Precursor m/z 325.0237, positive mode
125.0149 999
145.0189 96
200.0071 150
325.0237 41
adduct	[M+H]+
neutral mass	324.0158
candidate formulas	C13H5N6O3P (+1.1 ppm), C14H13ClN2OS2 (+2.0 ppm), C13H15Cl2FO2S (+3.2 ppm), C12H4N8O2S (-4.2 ppm); 55 CHNOPSFCl formulas within 5 ppm
formula	C14H13ClN2OS2
fragments	200.0071 C7H8N2OS2+, 125.0149 C7H6Cl+
diagnostic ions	125.0149 = chlorobenzyl
smiles	c1ccc(CSc2nc3c(c(=O)n2C)SCC3)c(Cl)c1
instrument	Orbitrap ID-X
collision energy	NCE 45
